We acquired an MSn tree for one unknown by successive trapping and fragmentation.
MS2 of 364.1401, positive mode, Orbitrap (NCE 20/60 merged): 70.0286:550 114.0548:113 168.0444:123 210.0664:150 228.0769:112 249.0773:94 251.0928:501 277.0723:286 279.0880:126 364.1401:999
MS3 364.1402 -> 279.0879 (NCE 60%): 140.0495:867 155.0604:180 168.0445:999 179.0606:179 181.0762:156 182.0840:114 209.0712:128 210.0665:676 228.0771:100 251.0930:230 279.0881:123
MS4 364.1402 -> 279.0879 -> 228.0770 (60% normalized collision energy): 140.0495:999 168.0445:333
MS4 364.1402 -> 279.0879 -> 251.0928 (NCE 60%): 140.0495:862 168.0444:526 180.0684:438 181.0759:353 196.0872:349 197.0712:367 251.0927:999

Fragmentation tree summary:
C19H18N5O3+ -(C4H7NO)-> C15H11N4O2+ -(C3HN)-> C12H10N3O2+
C19H18N5O3+ -(C4H7NO)-> C15H11N4O2+ -(CO)-> C14H11N4O+
Precursor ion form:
[M+H]+
What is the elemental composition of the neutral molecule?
C19H17N5O3
2D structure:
Nc1nc2cc(-c3ccc4ncc(C(=O)N5CCOCC5)n4c3)ccc2o1
Which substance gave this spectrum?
Serabelisib
